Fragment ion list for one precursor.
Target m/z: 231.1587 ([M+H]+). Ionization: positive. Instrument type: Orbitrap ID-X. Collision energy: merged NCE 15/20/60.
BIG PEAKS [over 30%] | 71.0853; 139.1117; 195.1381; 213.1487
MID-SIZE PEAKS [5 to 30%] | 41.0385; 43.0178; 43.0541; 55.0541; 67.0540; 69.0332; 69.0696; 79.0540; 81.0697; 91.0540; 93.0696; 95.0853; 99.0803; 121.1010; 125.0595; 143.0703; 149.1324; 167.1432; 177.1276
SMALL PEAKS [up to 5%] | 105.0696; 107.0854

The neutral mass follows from [M+H]+ as 231.1587 - 1.0073 = 230.1514 Da.
2 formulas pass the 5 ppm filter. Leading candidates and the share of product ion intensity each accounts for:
C12H22O4 -1.7 ppm, 73%
C13H23FS +4.2 ppm, 45%
m/z 213.1487 fits C12H21O3+ from C12H22O4 but has no sub-formula in C13H23FS.
Formula C12H22O4 matches the most product ion signal (-1.7 ppm, 2 rings plus double bonds).
Peak-by-peak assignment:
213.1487 C12H21O3+, loss of water (H2O)
195.1381 C12H19O2+, loss of two waters (H4O2)
143.0703 C7H11O3+, loss of C5H12O
139.1117 C9H15O+, loss of C3H8O3
121.1010 C9H13+, loss of C3H10O4
99.0803 C6H11O+, loss of C6H12O3
71.0853 C5H11+, loss of C7H12O4
43.0541 C3H7+, loss of C9H16O4
41.0385 C3H5+, loss of C9H18O4
The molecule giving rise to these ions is CCC(O)C(C)C1CCC(C(C)C(=O)O)O1 (C12H22O4).
